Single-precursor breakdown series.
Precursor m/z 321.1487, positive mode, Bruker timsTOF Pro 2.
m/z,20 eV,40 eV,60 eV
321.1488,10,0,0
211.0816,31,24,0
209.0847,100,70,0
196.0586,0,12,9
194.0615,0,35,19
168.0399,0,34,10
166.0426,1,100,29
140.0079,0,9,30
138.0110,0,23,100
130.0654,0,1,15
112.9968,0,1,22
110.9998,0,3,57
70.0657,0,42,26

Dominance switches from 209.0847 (C11H14ClN2+) to 138.0110 (C7H5ClN+) across the collision energy range.
Question: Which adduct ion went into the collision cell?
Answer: [M+H]+
Question: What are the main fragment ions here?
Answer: 209.0847 C11H14ClN2+; 166.0426 C9H9ClN+; 138.0110 C7H5ClN+; 130.0654 C9H8N+; 110.9998 C6H4Cl+; 70.0657 C4H8N+
Question: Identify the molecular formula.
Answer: C16H21ClN4O
Question: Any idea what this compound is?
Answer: 1-(3-chlorophenyl)-4-{[5-(propan-2-yl)-1,3,4-oxadiazol-2-yl]methyl}piperazine
Question: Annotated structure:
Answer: C1CN(Cc2nnc(C(C)C)o2)CCN1c1cccc(Cl)c1
